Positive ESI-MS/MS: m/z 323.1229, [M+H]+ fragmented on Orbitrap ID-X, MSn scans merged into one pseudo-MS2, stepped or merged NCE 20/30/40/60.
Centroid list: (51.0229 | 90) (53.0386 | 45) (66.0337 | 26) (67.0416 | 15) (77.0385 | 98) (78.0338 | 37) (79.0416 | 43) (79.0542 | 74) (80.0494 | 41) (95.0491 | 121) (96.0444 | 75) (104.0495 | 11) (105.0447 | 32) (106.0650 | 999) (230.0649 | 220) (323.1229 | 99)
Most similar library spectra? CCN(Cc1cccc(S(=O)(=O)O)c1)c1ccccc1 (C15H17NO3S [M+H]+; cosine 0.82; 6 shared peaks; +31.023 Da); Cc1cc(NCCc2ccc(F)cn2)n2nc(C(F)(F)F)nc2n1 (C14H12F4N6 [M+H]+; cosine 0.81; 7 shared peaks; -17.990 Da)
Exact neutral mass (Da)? 322.1154
Which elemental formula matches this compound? C14H13F3N6
Best-matching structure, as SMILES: CN(CCc1ccncc1)c1ccc2nnc(C(F)(F)F)n2n1
Can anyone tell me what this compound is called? N-methyl-N-[2-(pyridin-4-yl)ethyl]-3-(trifluoromethyl)-[1,2,4]triazolo[4,3-b]pyridazin-6-amine
